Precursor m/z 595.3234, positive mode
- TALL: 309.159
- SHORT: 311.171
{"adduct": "[2M+Na]+", "formula": "C17H22N2O2", "instrument": "Bruker timsTOF Pro 2", "collision_energy": "20/40/60 eV combined", "ccs": "244.0"}
